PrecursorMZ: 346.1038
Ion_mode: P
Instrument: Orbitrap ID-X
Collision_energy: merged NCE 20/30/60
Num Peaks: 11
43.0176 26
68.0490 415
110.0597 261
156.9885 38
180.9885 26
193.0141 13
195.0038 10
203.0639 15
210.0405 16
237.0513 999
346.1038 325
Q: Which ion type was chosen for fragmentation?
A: [M+H]+
Q: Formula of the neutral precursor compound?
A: C17H19N3OS2
Q: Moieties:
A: thioether; thiophene; pyrimidine
Q: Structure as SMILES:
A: Cc1noc(C)c1CSc1ncnc2sc3c(c12)CCCCC3
